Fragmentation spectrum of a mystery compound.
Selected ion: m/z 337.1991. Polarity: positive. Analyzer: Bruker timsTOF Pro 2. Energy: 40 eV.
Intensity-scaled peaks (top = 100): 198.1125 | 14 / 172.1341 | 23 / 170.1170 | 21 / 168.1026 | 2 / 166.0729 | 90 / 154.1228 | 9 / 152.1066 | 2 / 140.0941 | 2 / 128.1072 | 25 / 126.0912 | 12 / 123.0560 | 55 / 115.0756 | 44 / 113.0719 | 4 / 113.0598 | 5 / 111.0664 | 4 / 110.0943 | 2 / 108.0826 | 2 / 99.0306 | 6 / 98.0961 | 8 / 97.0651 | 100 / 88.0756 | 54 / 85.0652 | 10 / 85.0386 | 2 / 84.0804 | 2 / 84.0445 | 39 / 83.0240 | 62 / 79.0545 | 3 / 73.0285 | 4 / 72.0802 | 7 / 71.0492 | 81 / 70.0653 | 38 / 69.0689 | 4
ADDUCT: [M+H]+
FORMULA: C15H24N6O3
SMILES: CC1CN(C(=O)NCc2nnnn2C2CC2)CC2(CCOC2C)O1
